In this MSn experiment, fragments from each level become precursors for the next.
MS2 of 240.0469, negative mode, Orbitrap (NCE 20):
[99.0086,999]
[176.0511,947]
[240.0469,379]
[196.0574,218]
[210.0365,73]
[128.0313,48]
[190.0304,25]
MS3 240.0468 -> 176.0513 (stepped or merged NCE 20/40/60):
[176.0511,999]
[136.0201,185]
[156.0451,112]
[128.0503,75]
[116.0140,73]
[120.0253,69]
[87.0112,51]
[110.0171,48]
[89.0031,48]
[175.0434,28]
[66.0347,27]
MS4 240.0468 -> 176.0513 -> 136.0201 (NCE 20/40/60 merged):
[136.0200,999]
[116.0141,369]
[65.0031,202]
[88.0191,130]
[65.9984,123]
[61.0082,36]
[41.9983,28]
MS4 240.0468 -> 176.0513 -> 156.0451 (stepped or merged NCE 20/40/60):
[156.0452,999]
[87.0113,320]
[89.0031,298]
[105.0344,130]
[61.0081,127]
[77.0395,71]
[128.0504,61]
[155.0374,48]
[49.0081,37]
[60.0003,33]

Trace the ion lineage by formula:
C11H8F2NO3- -(CHFO2)-> C10H7FNO- -(C3H4)-> C7H3FNO-
C11H8F2NO3- -(CHFO2)-> C10H7FNO- -(FH)-> C10H6NO-
Adduct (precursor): [M-H]-
So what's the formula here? C11H9F2NO3
Proposed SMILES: O=C(O)C1CC(=O)N(c2ccc(F)cc2F)C1
Name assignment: 1-(2,4-difluorophenyl)-5-oxopyrrolidine-3-carboxylic acid
